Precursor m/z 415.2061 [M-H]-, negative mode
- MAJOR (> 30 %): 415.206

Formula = C23H32N2O3S
Instrument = Orbitrap ID-X
Collision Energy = NCE 20
